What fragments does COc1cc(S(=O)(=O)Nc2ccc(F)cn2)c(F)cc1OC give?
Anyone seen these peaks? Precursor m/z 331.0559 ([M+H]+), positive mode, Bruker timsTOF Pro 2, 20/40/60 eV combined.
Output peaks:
m/z (Th) & norm. int. \\
85.0329 & 17 \\
95.0299 & 20 \\
112.0435 & 17 \\
113.0406 & 21 \\
141.0350 & 43 \\
143.0506 & 16 \\
155.0507 & 33 \\
156.0585 & 100 \\
171.0459 & 24 \\
219.0125 & 15 \\
234.0608 & 13 \\
331.0565 & 80 \\
